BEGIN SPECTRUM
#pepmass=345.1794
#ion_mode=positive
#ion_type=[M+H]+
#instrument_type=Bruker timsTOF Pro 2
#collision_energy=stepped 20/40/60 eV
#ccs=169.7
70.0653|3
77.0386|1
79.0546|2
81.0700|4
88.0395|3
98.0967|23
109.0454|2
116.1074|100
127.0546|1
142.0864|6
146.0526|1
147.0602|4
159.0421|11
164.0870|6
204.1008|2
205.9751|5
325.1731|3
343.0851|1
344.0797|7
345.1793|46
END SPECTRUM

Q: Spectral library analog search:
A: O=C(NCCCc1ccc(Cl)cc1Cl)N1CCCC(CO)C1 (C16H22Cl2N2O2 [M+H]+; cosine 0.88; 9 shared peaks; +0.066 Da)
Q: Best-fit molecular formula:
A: C17H23F3N2O2
Q: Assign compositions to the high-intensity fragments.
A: 159.0421 C8H6F3+, 116.1074 C6H14NO+, 98.0967 C6H12N+
Q: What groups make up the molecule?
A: alcohol, urea, benzene ring, piperidine, trifluoromethyl
Q: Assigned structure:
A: CC(Cc1ccccc1C(F)(F)F)NC(=O)N1CCCC(CO)C1
